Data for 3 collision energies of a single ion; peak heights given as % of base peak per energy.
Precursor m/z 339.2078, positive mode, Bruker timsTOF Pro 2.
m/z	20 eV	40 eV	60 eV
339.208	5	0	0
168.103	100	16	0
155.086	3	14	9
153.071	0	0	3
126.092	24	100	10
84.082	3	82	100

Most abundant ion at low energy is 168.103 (C9H14NO2+); at high energy it is 84.082 (C5H10N+).
{"adduct": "[M+H]+", "formula": "C21H26N2O2", "smiles": "CC(=O)N1CCCCC1CC(=O)NCCc1cccc2ccccc12"}
